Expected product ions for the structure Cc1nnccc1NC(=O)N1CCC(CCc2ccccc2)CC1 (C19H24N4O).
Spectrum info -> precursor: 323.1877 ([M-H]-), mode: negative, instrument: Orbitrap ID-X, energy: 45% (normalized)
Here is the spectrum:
323.1877 46
134.0355 100
108.0563 42
65.9980 11
65.0140 11
41.9981 40
